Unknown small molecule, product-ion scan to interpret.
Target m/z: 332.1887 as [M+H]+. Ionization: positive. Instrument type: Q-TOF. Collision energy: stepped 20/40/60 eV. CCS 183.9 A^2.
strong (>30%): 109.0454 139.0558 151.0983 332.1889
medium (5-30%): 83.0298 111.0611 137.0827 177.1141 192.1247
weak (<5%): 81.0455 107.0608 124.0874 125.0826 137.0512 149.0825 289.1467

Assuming [M+H]+, what neutral mass results? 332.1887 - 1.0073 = 331.1814 Da.
Of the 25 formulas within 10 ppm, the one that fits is C17H22FN5O (+1.8 ppm, RDBE 9).
Taking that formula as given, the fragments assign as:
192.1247 C9H14N5+, loss of C8H9FO
151.0983 C7H11N4+, loss of C10H12FNO
139.0558 C8H8FO+, loss of C9H15N5
137.0827 C6H9N4+, loss of C11H14FNO
111.0611 C7H8F+, loss of C10H15N5O
109.0454 C7H6F+, loss of C10H17N5O; fluorobenzyl
83.0298 C5H4F+, loss of C12H19N5O
Give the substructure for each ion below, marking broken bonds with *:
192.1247 *N1CCN(c2cc(NC)ncn2)CC1
139.0558 *Cc1cc(F)ccc1OC
111.0611 *Cc1cc(F)ccc1*
109.0454 *Cc1cc(F)ccc1*
Confirmed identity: 6-{4-[(5-fluoro-2-methoxyphenyl)methyl]piperazin-1-yl}-N-methylpyrimidin-4-amine, C17H22FN5O, CNc1cc(N2CCN(Cc3cc(F)ccc3OC)CC2)ncn1
